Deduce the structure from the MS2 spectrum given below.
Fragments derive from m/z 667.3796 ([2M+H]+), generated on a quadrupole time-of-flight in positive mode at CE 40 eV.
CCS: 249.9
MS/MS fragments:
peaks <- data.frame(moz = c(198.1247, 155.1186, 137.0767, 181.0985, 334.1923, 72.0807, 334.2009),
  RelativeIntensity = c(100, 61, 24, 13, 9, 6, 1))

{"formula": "C18H24FN3O2", "smiles": "Cc1ccc(C(C)NC(=O)NCC2CC(=O)N(C3CC3)C2)cc1F"}
